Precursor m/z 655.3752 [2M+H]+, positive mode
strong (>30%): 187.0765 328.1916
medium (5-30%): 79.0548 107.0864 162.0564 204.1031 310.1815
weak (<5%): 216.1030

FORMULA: C20H25NO3
FRAGMENTS: 328.1916 C20H26NO3+, 204.1031 C12H14NO2+, 187.0765 C12H11O2+
SMILES: CC(C)c1ccc2occ(C(=O)N3CCC(O)C34CCCC4)c2c1
INSTRUMENT: Bruker timsTOF Pro 2
COLLISION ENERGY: 60 eV
CCS: 251.3
